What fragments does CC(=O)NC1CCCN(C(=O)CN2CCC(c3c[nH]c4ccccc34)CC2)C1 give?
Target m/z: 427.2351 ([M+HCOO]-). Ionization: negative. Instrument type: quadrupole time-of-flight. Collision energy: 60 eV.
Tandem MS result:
141.1032 100 C7H13N2O-
139.0882 34 C7H11N2O-
211.1245 34 C14H15N2-
339.2192 28 C20H27N4O-
168.0819 26 C12H10N-
142.0666 21 C10H8N-
381.2297 10 C22H29N4O2-
322.1872 8
213.1413 5 C14H17N2-
256.1477 5 C15H18N3O-
196.0641 3
116.0478 3
Ion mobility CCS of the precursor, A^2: 202.8
